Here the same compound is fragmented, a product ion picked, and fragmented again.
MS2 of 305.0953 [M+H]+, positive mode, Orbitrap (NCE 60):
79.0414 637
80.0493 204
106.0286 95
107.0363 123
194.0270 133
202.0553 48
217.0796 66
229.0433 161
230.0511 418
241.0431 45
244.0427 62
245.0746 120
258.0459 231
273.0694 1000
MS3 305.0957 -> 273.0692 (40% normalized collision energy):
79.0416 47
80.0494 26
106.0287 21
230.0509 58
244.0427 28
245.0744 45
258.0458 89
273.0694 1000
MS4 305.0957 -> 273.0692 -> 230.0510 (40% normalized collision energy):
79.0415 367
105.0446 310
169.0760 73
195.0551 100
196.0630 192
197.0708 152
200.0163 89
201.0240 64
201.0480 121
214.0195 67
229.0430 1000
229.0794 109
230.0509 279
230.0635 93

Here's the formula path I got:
C15H17N2O3S+ -(CH4O)-> C14H13N2O2S+ -(C2H3O)-> C12H10N2OS+
1. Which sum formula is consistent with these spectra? C15H16N2O3S
2. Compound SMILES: CCc1c(C)sc(NC(=O)c2ccncc2)c1C(=O)OC
